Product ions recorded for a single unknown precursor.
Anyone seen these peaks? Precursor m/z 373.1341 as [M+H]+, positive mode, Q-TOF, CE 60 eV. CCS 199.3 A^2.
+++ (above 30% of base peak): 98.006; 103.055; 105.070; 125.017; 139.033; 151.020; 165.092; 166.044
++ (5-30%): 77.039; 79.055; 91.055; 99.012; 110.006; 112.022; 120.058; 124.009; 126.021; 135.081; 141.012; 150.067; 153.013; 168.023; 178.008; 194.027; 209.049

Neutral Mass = 372.1256
Precursor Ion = C18H21N4O3S+
Fragments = 209.049 C8H9N4OS+; 166.044 C7H8N3S+; 165.092 C10H13O2+; 139.033 C6H7N2S+; 125.017 C5H5N2S+; 105.070 C8H9+; 103.055 C8H7+; 79.055 C6H7+
Diagnostic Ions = 91.055 = benzyl/tropylium; 77.039 = phenyl
Formula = C18H20N4O3S
Rdbe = 11
Groups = amide, methoxy, benzene ring, pyrazole, thiazole
Smiles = c1c(OC)ccc(C(C)NC(=O)c2cnc(-c3cnn(C)c3)s2)c1OC
